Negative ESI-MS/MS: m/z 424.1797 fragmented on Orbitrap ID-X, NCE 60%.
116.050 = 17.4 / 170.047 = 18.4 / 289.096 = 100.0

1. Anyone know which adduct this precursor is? [M+Cl]-
2. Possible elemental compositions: C24H27N3O2 (-0.1 ppm), C15H29FN7O2P (-0.4 ppm), C17H32F4NO2P (-1.0 ppm), C21H31ClF3N (+1.5 ppm), C17H24FN9O (+3.9 ppm); 30 CHNOPSFCl formulas within 5 ppm
3. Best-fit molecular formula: C24H27N3O2
4. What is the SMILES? Cc1cccc(C(=O)Nc2c(C(=O)N3CCC(C)CC3)[nH]c3ccc(C)cc23)c1
